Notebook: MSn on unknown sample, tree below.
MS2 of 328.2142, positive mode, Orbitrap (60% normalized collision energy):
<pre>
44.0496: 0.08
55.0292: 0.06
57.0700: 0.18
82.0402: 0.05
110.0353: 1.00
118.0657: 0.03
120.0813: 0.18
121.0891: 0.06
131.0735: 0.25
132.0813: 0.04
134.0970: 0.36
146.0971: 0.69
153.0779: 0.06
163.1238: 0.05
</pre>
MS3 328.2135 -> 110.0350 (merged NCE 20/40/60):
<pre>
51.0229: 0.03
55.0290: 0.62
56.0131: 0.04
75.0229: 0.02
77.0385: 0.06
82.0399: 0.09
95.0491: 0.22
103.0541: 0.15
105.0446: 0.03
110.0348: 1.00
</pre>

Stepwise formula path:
C18H26N5O+ -(C14H22N2)-> C4H4N3O+
1. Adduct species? [M+H]+
2. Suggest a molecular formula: C18H25N5O
3. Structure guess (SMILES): CN1CCN(C(=O)Nc2cnn(C(C)(C)C)c2)Cc2ccccc21
4. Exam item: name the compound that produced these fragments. N-(1-tert-butyl-1H-pyrazol-4-yl)-1-methyl-2,3,4,5-tetrahydro-1H-1,4-benzodiazepine-4-carboxamide
